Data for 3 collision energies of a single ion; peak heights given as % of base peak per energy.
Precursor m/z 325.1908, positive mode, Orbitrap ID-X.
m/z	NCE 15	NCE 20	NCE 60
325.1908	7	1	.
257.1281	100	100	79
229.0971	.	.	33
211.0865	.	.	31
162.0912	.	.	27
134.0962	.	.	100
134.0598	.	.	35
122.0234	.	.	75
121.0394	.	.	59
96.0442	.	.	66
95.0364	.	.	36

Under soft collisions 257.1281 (C15H17N2O2+) leads; under hard collisions 134.0962 (C9H12N+) leads.
Adduct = [M+H]+
Formula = C20H24N2O2
Name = 2-(cyclopentyloxy)-N-ethyl-N-(o-tolyl)isonicotinamide
Smiles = CCN(C(=O)c1ccnc(OC2CCCC2)c1)c1ccccc1C
